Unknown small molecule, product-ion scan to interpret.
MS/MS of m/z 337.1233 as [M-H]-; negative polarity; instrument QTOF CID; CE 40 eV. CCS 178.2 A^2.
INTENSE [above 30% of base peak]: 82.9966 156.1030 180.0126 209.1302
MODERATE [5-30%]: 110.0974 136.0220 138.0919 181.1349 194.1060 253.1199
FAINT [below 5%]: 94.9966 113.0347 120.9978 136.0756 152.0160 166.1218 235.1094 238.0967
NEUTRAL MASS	338.1300
PRECURSOR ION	C16H21N2O4S-
FRAGMENTS	209.1302 C11H17N2O2-, 180.0126 C8H6NO2S-, 156.1030 C8H14NO2-, 138.0919 C8H12NO-, 82.9966 C4H3S-
FORMULA	C16H22N2O4S
RDBE	7
GROUPS	carboxylic acid; amide; piperidine; thiophene
SMILES	CC(NC(=O)c1cccs1)C(=O)N1CCCCC1CCC(=O)O
